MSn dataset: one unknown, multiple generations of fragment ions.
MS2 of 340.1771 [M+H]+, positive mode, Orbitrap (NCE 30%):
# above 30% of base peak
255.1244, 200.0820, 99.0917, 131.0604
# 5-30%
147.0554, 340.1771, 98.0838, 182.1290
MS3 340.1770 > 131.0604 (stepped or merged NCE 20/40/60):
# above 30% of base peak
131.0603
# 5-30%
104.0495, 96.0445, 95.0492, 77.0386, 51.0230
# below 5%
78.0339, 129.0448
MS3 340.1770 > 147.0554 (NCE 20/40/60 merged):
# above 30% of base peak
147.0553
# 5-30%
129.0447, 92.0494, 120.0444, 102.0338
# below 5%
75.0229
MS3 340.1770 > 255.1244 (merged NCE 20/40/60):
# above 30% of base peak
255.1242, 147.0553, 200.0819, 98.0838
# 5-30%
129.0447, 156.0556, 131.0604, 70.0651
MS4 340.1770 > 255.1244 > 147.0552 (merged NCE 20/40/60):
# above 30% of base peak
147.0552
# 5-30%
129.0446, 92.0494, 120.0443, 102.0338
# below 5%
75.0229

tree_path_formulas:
C18H22N5O2+ -(C10H15N3O2)-> C8H7N2+
C18H22N5O2+ -(C4H7NO)-> C14H15N4O+
Formula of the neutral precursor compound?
C18H21N5O2
Structure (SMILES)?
C=CCNC(=O)CN1CCN(C(=O)c2nccc3cccnc23)CC1
